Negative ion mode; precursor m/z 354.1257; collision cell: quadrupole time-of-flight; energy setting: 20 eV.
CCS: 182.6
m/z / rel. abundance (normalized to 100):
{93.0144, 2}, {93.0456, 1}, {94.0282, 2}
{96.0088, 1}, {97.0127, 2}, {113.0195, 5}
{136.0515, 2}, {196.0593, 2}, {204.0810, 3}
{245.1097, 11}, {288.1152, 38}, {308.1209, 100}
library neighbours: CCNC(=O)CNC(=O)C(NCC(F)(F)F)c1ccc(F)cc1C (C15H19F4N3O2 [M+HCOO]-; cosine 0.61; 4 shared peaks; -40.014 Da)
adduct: [M+HCOO]-
neutral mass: 309.1289
formula: C15H17F2N3O2
precursor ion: C16H18F2N3O4-
fragments: 308.1209 C15H16F2N3O2-, 288.1152 C15H15FN3O2-, 113.0195 C6H3F2-
neutral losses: CH2O2 (formic acid from the adduct) to 308.1209
name: 1-[1-(2,5-difluorophenyl)propyl]-3-[(3-methyl-1,2-oxazol-5-yl)methyl]urea
smiles: CCC(NC(=O)NCc1cc(C)no1)c1cc(F)ccc1F
